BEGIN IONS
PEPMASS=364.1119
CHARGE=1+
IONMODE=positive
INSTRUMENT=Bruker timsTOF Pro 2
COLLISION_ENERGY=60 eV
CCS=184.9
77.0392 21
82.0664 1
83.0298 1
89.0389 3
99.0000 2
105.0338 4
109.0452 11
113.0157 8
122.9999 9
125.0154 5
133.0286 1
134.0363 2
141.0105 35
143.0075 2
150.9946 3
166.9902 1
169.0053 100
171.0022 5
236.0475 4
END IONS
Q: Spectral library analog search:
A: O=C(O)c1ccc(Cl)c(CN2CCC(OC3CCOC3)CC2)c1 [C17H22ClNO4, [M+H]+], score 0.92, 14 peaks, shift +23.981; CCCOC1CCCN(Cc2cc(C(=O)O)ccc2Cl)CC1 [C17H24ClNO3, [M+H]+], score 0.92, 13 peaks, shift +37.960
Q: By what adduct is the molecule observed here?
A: [M+H]+
Q: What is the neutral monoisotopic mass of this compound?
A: 363.1037
Q: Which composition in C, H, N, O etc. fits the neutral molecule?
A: C19H19ClFNO3
Q: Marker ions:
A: 125.0154 = chlorobenzyl; 109.0452 = fluorobenzyl; 105.0338 = benzoyl
Q: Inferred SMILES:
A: O=C(O)c1ccc(Cl)c(CN2CCC(O)(Cc3ccc(F)cc3)C2)c1
Q: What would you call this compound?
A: 4-chloro-3-({3-[(4-fluorophenyl)methyl]-3-hydroxypyrrolidin-1-yl}methyl)benzoic acid
